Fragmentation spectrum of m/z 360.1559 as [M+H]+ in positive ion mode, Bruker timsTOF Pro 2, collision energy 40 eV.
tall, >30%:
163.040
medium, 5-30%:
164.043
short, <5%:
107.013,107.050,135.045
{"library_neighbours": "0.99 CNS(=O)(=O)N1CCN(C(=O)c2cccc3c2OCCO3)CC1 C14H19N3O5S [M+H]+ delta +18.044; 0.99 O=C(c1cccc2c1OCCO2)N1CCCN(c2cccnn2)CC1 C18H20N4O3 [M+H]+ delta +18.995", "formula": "C18H21N3O5", "fragments": "163.040 C9H7O3+; 107.013 C6H3O2+", "smiles": "Cc1noc(CC2(O)CCCN(C(=O)c3cccc4c3OCCO4)C2)n1", "name": "1-(2,3-dihydro-1,4-benzodioxine-5-carbonyl)-3-[(3-methyl-1,2,4-oxadiazol-5-yl)methyl]piperidin-3-ol"}
